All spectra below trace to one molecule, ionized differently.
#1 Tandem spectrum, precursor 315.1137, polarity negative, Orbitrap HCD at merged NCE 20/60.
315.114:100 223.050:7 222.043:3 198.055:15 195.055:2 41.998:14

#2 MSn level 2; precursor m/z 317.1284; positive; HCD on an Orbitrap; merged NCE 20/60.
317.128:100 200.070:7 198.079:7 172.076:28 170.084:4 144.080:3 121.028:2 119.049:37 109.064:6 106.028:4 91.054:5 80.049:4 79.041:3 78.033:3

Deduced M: 316.1210 from 315.1137 as [M-H]-; 316.1211 from 317.1284 as [M+H]+.
Question: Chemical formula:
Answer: C20H16N2O2
Question: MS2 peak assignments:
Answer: from the [M+H]+ precursor, 198.079 C12H10N2O+, 119.049 C8H7O+, 106.028 C6H4NO+, 91.054 C7H7+, 80.049 C5H6N+
Question: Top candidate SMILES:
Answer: Cc1cccc(C(=O)Nc2ccc(C(=O)c3ccncc3)cc2)c1
